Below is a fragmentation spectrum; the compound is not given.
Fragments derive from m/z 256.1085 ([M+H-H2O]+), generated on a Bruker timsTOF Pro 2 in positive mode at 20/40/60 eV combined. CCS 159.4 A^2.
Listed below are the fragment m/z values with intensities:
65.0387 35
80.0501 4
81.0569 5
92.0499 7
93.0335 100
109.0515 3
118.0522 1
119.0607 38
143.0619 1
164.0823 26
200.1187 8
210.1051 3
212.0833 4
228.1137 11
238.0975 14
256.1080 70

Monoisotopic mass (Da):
273.1113
Give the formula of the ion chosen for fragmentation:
C14H14N3O2+
Fragment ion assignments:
238.0975 C14H12N3O+; 228.1137 C13H14N3O+; 200.1187 C12H14N3+; 164.0823 C8H10N3O+; 119.0607 C7H7N2+; 93.0335 C6H5O+; 92.0499 C6H6N+; 65.0387 C5H5+
Give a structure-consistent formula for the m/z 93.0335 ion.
C6H5O+
Precursor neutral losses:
H2O (water) to 238.0975, CO (carbon monoxide) to 228.1137
Formula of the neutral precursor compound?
C14H15N3O3
Rings/DBs:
9
Structural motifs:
carboxylic acid; amide; pyrimidine
Candidate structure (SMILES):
O=C(NC1CC2(C(=O)O)CC12)c1ccnc(C2CC2)n1
